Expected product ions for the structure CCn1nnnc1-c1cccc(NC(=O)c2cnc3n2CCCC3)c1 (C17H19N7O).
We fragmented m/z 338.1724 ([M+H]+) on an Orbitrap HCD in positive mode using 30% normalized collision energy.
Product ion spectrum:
123.0911 44
149.0705 20
267.1239 17
282.1351 42
310.1661 100
